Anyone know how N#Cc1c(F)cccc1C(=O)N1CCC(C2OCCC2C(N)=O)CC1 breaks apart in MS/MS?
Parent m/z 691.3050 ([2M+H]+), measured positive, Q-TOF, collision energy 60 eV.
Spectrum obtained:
large (over 30%): 329.1296 148.0198. medium (5 to 30%): 147.0809 81.0334. small (up to 5%): 204.1344.
Ion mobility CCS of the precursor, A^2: 253.8
